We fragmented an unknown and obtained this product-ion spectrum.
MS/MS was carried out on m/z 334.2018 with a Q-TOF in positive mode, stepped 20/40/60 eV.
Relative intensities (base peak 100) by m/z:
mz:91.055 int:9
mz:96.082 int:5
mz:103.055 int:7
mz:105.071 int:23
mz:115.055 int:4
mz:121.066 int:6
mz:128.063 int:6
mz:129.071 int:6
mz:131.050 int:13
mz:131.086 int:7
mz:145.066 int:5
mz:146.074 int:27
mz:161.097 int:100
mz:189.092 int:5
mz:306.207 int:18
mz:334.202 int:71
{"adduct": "[M+H]+", "formula": "C19H27NO4", "smiles": "O=C(N1CCC(CO)(COC)C1)C1(c2ccc(C)c(OC)c2)CC1"}
